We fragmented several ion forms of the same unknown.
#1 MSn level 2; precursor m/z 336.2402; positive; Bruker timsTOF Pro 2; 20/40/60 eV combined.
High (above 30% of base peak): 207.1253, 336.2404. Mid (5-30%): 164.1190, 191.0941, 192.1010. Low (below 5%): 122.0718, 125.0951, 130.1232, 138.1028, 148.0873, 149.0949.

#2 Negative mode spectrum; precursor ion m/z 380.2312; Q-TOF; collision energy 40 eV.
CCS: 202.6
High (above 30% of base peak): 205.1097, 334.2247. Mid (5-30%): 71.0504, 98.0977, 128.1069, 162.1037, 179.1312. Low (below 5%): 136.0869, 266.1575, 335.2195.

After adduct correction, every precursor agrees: 335.2329 from 336.2402 as [M+H]+, 335.2330 from 380.2312 as [M+HCOO]-.
1. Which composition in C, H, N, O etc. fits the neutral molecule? C17H29N5O2
2. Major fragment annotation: from the [M+HCOO]- precursor, 334.2247 C17H28N5O2-; 205.1097 C10H13N4O-; 179.1312 C9H15N4-; 162.1037 C9H12N3-; 128.1069 C7H14NO-
3. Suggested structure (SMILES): CCC1(C)CN(C(=O)NC2CCc3nc(C(C)C)nn3C2)CCO1
